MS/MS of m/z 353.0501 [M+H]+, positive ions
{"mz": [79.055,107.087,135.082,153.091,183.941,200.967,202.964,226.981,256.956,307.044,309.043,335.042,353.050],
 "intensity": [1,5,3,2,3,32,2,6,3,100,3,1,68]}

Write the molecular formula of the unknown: C15H17BrN2O3
PRECURSOR_FORMULA: C15H18BrN2O3+
Translate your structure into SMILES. O=C(O)C1CC2CCCCC2N1C(=O)c1ccc(Br)cn1
Instrument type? Bruker timsTOF Pro 2
Collision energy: 20 eV
Collision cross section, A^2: 246.8
